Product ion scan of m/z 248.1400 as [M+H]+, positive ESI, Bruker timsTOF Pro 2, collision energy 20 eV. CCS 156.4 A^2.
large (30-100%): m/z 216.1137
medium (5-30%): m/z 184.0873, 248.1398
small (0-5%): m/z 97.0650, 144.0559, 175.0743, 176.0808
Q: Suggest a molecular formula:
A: C13H17N3O2
Q: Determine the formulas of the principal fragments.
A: 216.1137 C12H14N3O+, 184.0873 C11H10N3+, 144.0559 C8H6N3+
Q: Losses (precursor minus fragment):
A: CH4O (methanol) to 216.1137
Q: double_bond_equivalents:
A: 7
Q: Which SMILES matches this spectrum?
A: N1(c2ccc(C#N)cn2)CC(OC)CC1COC
